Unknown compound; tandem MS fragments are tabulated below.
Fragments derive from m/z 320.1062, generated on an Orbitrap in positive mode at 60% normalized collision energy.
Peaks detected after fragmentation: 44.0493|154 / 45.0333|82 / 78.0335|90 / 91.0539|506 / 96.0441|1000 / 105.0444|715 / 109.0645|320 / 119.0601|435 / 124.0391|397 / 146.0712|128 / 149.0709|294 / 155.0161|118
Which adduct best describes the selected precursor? [M+H]+
What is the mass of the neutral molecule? 319.0991
Deduce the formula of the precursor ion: C15H18N3O3S+
Main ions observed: 149.0709 C8H9N2O+; 119.0601 C7H7N2+; 105.0444 C6H5N2+; 91.0539 C7H7+; 44.0493 C2H6N+
Peak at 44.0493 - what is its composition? C2H6N+
What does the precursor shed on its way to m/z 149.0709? C7H9NO2S
What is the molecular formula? C15H17N3O3S
Annotated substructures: amide, sulfonamide, benzene ring, pyridine
Structure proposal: Cc1ccc(S(=O)(=O)NCCNC(=O)c2ccccn2)cc1
